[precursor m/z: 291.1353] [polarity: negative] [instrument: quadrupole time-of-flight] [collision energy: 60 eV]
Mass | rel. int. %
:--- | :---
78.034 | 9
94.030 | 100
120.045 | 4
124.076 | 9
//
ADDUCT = [M-H]-
NEUTRAL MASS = 292.1423
CANDIDATE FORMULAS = C15H26ClFS (-0.7 ppm), C15H20N2O4 (+0.9 ppm), C16H16N6 (-3.7 ppm), C14H25ClO4 (-5.3 ppm), C14H23F2O2P (+7.5 ppm); 23 CHNOPSFCl formulas within 10 ppm
FORMULA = C15H20N2O4
PRECURSOR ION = C15H19N2O4-
FRAGMENTS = 124.076 C7H10NO-, 120.045 C7H6NO-, 94.030 C5H4NO-, 78.034 C5H4N-
NAME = 4-(3-ethoxypyridine-2-amido)cyclohexane-1-carboxylic acid
SMILES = CCOc1cccnc1C(=O)NC1CCC(C(=O)O)CC1
